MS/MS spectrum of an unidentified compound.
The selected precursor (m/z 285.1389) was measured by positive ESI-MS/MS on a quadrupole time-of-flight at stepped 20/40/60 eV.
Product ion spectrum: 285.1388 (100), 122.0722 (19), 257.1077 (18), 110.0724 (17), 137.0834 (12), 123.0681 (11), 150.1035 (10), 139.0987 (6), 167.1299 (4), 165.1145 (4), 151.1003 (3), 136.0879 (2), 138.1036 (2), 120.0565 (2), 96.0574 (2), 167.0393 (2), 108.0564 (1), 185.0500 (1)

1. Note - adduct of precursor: [M+H]+
2. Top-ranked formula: C12H20N4O2S
3. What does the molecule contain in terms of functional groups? sulfonamide
4. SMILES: C(C=C)CS(=O)(=O)NCc1nnc(C2CCC2)n1C
5. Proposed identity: N-[(5-cyclobutyl-4-methyl-4H-1,2,4-triazol-3-yl)methyl]but-3-ene-1-sulfonamide
